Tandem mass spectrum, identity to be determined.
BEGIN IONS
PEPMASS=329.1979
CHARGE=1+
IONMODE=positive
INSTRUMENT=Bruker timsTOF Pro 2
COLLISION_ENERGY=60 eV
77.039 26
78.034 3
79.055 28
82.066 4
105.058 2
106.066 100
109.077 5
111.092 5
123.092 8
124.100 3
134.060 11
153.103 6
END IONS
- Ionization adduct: [M+H]+
- Identify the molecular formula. C18H24N4O2
- Top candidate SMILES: Cc1nn(C)c(C)c1C1COCCN1C(=O)c1cc[nH]c1C1CC1
